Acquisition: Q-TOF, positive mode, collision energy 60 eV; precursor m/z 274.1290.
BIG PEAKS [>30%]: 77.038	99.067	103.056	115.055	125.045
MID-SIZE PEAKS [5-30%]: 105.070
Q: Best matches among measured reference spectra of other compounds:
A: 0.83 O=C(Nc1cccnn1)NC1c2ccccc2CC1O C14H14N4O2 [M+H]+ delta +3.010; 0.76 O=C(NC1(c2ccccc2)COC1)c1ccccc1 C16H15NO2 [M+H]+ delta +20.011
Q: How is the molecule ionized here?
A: [M+H]+
Q: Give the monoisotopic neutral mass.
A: 273.1226
Q: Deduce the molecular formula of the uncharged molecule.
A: C13H15N5O2
Q: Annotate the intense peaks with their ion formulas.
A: 125.045 C4H5N4O+, 115.055 C9H7+, 103.056 C8H7+, 99.067 C3H7N4+, 77.038 C6H5+
Q: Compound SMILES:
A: Cn1ncnc1NC(=O)NC1c2ccccc2CC1O
